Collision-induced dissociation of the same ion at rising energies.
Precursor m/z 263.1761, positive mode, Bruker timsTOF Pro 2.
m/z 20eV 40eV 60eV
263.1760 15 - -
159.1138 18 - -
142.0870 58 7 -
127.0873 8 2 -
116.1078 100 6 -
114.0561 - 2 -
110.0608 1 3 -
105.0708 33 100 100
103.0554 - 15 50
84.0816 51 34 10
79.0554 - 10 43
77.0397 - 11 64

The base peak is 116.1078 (C6H14NO+) when the collision energy is low and 105.0708 (C8H9+) when it is high.
adduct	[M+H]+
fragments	159.1138 C7H15N2O2+, 142.0870 C7H12NO2+, 116.1078 C6H14NO+, 105.0708 C8H9+, 103.0554 C8H7+, 84.0816 C5H10N+, 79.0554 C6H7+, 77.0397 C6H5+
formula	C15H22N2O2
smiles	COC1CCN(C(=O)NC(C)c2ccccc2)CC1
